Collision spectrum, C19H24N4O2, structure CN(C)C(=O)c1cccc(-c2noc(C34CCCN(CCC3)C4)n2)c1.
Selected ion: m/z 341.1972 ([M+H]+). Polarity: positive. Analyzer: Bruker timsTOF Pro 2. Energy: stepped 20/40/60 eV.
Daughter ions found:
| m/z | rel. int. |
|---|---|
| 82.0653 | 3 |
| 95.0860 | 2 |
| 96.0812 | 15 |
| 110.0969 | 6 |
| 122.0969 | 3 |
| 124.1125 | 82 |
| 202.0977 | 4 |
| 296.1391 | 5 |
| 341.1978 | 100 |
CCS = 199.1
